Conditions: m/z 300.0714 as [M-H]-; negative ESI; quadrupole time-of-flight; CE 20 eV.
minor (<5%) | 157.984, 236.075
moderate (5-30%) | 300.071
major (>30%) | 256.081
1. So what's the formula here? C13H16FNO4S
2. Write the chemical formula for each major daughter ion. 256.081 C12H15FNO2S-, 157.984 C6H3FO2S-
3. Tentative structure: S(=O)(=O)(c1ccc(C(=O)O)cc1F)N(C)C(C)C1CC1
